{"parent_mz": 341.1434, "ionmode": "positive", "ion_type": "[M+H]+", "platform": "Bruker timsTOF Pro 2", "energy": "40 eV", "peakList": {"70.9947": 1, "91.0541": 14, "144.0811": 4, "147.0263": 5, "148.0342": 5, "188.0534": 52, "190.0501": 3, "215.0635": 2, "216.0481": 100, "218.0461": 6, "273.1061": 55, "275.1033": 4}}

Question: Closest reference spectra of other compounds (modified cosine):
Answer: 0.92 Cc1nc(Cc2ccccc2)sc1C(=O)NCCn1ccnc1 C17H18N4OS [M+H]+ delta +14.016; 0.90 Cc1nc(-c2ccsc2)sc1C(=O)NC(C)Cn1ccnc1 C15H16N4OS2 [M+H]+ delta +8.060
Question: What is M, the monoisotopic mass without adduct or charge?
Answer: 340.1358
Question: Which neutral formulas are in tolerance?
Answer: C18H20N4OS (+1.0 ppm), C17H22ClFN2O2 (+2.2 ppm), C13H15F3N8 (-3.1 ppm), C20H21ClN2O (+5.5 ppm), C14H26ClFN2O2S (-7.7 ppm); 60 CHNOPSFCl formulas within 10 ppm
Question: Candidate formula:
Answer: C18H20N4OS
Question: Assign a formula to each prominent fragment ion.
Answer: 273.1061 C15H17N2OS+; 216.0481 C12H10NOS+; 188.0534 C11H10NS+; 91.0541 C7H7+
Question: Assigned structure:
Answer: Cc1nc(Cc2ccccc2)sc1C(=O)NC(C)Cn1ccnc1
